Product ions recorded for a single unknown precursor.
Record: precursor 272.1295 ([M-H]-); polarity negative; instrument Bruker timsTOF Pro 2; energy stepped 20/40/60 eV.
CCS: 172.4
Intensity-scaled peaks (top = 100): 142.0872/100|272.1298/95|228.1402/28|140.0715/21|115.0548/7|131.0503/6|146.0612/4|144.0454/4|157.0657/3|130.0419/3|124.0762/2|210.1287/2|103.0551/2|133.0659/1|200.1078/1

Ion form [M-H]-; neutral M computed as 272.1295 + 1.0073 = 273.1368.
14 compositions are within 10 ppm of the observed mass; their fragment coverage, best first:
C16H19NO3 +1.0 ppm, 100%
C7H21FN5O3P +0.6 ppm, 86%
C13H20FNO4 -3.1 ppm, 84%
C10H20N5O2P +4.8 ppm, 82%
C9H16FN7O2 +6.7 ppm, 82%
Taking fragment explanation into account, C16H19NO3 ranks highest (+1.0 ppm; RDBE 8).
The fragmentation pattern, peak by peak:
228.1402 C15H18NO-, loss of carbon dioxide (CO2)
142.0872 C7H12NO2-, loss of C9H6O
140.0715 C7H10NO2-, loss of C9H8O
131.0503 C9H7O-, loss of C7H11NO2
115.0548 C9H7-, loss of C7H11NO3
Verdict: CC1CC(C(=O)O)CCN1C(=O)C1Cc2ccccc21 (formula C16H19NO3).
